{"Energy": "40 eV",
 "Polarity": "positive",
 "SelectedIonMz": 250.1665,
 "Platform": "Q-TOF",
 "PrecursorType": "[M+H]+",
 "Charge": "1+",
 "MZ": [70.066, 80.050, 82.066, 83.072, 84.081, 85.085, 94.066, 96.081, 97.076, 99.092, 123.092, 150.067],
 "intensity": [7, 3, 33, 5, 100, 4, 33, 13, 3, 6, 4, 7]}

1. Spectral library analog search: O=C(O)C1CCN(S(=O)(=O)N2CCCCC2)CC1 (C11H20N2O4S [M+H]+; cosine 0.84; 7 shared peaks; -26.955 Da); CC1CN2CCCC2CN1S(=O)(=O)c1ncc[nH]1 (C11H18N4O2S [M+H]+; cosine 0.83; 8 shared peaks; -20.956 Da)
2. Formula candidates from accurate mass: C12H19N5O (+1.1 ppm), C9H20FN5O2 (-3.5 ppm), C10H24N3O2P (-5.6 ppm), C11H24ClN3O (-6.3 ppm); 6 CHNOPSFCl formulas within 10 ppm
3. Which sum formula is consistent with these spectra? C12H19N5O
4. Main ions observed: 150.067 C7H8N3O+; 96.081 C6H10N+; 94.066 C6H8N+; 84.081 C5H10N+; 82.066 C5H8N+
5. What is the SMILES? NC1CCCN(C(=O)Cn2cc(C3CC3)nn2)C1
